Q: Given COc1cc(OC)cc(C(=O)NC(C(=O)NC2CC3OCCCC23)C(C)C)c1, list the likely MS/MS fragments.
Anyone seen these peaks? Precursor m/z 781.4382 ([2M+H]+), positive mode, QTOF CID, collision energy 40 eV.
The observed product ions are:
m/z 128.106/999 165.055/73 264.123/861 391.222/155
CCS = 280.0
